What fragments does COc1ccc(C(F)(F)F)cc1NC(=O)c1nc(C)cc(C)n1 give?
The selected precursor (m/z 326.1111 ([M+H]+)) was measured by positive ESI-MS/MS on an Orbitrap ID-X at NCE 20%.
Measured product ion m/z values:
strong (>30%): 326.1106 [C15H15F3N3O2+]
medium (5-30%): 308.1004 [C15H13F3N3O+] 125.0704 109.0755 [C6H9N2+]
weak (<5%): 153.0654 306.1046 [C15H14F2N3O2+]
